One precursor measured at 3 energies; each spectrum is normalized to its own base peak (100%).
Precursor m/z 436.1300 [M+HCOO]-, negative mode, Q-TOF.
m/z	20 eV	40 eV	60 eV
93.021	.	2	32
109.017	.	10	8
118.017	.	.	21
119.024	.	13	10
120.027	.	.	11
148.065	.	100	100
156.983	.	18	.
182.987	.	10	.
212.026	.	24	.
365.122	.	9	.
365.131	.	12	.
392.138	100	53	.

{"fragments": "392.138 C17H22N5O4S-, 119.024 C6H3N2O-", "formula": "C17H21N5O4S", "smiles": "CCc1noc2ncc(S(=O)(=O)N3CCOC(c4cnn(CC)c4)C3)cc12"}
